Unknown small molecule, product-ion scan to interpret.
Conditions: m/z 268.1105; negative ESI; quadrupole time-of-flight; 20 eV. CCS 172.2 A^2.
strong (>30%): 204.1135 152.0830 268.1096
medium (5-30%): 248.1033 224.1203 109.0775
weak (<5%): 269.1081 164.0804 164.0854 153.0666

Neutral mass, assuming [M-H]-: 268.1105 + 1.0073 = 269.1178 Da.
How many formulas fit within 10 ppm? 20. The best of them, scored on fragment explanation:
C12H16FN3O3 +0.8 ppm, 98%
C10H21FNO4P -5.4 ppm, 98%
C11H21ClFNO3 -6.0 ppm, 96%
Parsimony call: C12H16FN3O3 (+0.8 ppm, RDBE 6) beats C10H21FNO4P, which covers the fragments equally but needs more heteroatom kinds.
Interpretation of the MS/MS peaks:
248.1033 C12H14N3O3-, loss of hydrogen fluoride (FH)
224.1203 C11H15FN3O-, loss of carbon dioxide (CO2)
204.1135 C11H14N3O-, loss of CHFO2
152.0830 C7H10N3O-, loss of C5H5FO2
109.0775 C6H9N2-, loss of C6H6FNO3
Possible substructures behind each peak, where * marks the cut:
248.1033 *C1(C(=O)O)CCN(C(=O)c2cnn(CCC)c2)C1
224.1203 *C1(F)CCN(C(=O)c2cnn(CCC)c2)C1
204.1135 *C1(*)CCN(C(=O)c2cnn(CCC)c2)C1
152.0830 *N(*)C(=O)c1cnn(CCC)c1
Conclusion: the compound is CCCn1cc(C(=O)N2CCC(F)(C(=O)O)C2)cn1, formula C12H16FN3O3.
Caveat: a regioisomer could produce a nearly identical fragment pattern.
